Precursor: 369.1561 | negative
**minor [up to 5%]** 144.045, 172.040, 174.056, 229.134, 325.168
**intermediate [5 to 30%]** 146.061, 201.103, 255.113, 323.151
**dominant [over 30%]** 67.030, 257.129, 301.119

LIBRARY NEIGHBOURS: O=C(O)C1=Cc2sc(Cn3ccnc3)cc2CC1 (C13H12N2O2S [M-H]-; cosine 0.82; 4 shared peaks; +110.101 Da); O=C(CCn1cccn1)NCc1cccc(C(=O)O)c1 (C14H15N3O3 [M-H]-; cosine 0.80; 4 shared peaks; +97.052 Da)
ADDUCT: [M-H]-
CANDIDATE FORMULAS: C20H23FN4S (+1.7 ppm), C19H22N4O4 (-2.0 ppm), C12H24F6N4S (+2.1 ppm), C12H22N10O2S (-3.8 ppm), C12H27N4O7P (+4.4 ppm); 38 CHNOPSFCl formulas within 5 ppm
FORMULA: C19H22N4O4
PRECURSOR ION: C19H21N4O4-
FRAGMENTS: 301.119 C16H17N2O4-; 257.129 C15H17N2O2-; 255.113 C15H15N2O2-; 201.103 C12H13N2O-; 67.030 C3H3N2-
SMILES: O=C(CCn1ccnc1)Nc1cccc(C(=O)N2CCCCC2C(=O)O)c1
INSTRUMENT: Orbitrap ID-X
COLLISION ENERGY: NCE 30%
